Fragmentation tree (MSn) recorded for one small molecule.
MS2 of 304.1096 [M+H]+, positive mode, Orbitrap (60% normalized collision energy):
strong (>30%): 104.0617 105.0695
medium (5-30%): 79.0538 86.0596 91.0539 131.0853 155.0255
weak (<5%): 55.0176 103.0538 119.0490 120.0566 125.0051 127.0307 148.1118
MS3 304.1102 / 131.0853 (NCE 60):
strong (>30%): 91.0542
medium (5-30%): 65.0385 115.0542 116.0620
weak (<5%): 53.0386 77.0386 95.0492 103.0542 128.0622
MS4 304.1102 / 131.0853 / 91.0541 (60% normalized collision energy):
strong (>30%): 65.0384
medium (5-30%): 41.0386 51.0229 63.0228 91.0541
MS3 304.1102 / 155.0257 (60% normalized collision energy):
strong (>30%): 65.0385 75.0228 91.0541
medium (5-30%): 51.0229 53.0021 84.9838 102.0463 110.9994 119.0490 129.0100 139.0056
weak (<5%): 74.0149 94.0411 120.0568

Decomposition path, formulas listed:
C17H19ClNO2+, minus C9H11NO gives C8H8ClO+
Question: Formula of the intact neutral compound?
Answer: C17H18ClNO2
Question: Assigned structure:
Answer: CC(Oc1ccccc1Cl)C(=O)NCCc1ccccc1
Question: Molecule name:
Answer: 2-(2-chlorophenoxy)-N-(2-phenylethyl)propanamide
